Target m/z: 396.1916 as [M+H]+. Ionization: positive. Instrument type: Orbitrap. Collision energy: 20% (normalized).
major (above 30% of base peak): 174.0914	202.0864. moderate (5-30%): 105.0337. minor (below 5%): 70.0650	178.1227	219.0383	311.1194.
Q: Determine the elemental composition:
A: C22H25N3O4
Q: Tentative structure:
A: O=C(NC1CCN(C(=O)c2ccoc2)CC1)C1CCCN1C(=O)c1ccccc1
